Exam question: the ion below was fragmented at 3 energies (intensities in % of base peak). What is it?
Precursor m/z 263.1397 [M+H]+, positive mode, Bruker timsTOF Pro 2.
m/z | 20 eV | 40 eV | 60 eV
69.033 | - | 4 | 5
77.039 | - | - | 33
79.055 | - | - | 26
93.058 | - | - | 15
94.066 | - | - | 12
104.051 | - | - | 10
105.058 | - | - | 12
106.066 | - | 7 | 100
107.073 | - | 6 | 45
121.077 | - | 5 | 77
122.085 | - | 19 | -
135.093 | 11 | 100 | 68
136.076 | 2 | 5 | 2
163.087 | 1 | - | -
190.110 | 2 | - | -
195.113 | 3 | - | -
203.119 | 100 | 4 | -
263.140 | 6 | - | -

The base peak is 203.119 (C12H15N2O+) when the collision energy is low and 106.066 (C7H8N+) when it is high.
{"fragments": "203.119 C12H15N2O+; 135.093 C8H11N2+; 122.085 C7H10N2+; 121.077 C7H9N2+; 107.073 C7H9N+; 106.066 C7H8N+; 105.058 C7H7N+; 77.039 C6H5+", "formula": "C14H18N2O3", "smiles": "COC(=O)CNc1cc(NC(=O)C2CC2)ccc1C"}
